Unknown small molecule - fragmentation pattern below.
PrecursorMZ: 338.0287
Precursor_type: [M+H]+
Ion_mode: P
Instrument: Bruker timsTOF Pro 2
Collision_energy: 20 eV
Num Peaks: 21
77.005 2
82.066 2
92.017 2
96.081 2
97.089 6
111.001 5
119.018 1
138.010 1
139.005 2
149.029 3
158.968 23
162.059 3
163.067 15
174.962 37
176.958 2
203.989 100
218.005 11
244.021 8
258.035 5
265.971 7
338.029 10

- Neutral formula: C12H16ClNO4S2
- Suggested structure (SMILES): CC1(C)CS(=O)(=O)CCN1S(=O)(=O)c1ccccc1Cl
